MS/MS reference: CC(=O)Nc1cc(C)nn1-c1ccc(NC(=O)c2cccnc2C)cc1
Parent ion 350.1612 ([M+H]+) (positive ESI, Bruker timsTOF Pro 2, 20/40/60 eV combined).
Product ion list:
m/z (Th);norm. int.
92.049;39
94.063;2
94.065;4
120.045;37
131.059;3
148.083;4
148.088;5
172.087;3
267.121;17
268.118;3
291.124;3
308.151;34
309.139;3
350.161;100
CCS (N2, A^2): 192.1
